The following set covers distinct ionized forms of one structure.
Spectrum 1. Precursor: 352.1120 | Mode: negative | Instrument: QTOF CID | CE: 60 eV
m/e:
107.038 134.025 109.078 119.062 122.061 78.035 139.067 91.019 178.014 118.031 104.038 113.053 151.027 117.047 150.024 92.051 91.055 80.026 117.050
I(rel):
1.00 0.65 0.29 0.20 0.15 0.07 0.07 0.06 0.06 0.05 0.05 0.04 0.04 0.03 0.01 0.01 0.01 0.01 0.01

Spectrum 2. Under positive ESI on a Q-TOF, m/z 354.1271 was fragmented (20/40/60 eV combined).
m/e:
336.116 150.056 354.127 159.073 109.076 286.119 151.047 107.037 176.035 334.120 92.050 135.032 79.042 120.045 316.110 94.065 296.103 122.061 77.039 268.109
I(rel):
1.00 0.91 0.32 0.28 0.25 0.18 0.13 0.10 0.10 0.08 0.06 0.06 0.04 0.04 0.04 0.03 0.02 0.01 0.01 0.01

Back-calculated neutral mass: 353.1193 from 352.1120 as [M-H]-; 353.1198 from 354.1271 as [M+H]+.
Question: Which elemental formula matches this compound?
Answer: C16H17F2N3O4
Question: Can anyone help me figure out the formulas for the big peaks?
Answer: from the [M+H]+ precursor, 336.116 C16H16F2N3O3+, 286.119 C15H16N3O3+, 159.073 C7H9F2N2+, 109.076 C6H9N2+, 107.037 C6H5NO+
Question: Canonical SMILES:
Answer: COc1cc(NC(=O)Cc2c(C)nn(C(F)F)c2C)ccc1C(=O)O
